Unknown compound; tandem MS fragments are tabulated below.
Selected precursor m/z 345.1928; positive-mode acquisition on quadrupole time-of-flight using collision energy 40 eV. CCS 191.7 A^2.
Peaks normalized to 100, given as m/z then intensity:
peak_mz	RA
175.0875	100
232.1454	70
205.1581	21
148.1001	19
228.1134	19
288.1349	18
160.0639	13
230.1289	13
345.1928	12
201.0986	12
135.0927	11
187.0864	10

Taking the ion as [M+H]+, the neutral mass is 345.1928 - 1.0073 = 344.1855 Da.
Mass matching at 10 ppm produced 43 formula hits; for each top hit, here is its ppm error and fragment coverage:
C18H24N4O3 +2.0 ppm, 100%
C12H25N8O2P +5.0 ppm, 100%
C11H21FN10O2 +6.5 ppm, 100%
Fragment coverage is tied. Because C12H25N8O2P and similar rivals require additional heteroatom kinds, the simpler C18H24N4O3 is chosen (+2.0 ppm; RDBE 9).
Key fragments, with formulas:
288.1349 C15H18N3O3+, loss of C3H7N
232.1454 C13H18N3O+, loss of C5H7NO2
230.1289 C13H16N3O+, loss of C5H9NO2
228.1134 C13H14N3O+, loss of C5H11NO2
175.0875 C10H11N2O+, loss of C8H14N2O2
160.0639 C9H8N2O+, loss of C9H17N2O2
148.1001 C9H12N2+, loss of C9H13N2O3
Substructures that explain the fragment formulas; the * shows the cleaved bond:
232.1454 *C(=O)Nc1cc(C)cc(N2CCN(C)CC2)c1
230.1289 *C(=O)Nc1cc(C)cc(N2CCN(C)CC2)c1
Result: 5-(methoxymethyl)-N-[3-methyl-5-(4-methylpiperazin-1-yl)phenyl]-1,2-oxazole-3-carboxamide | C18H24N4O3 | COCc1cc(C(=O)Nc2cc(C)cc(N3CCN(C)CC3)c2)no1
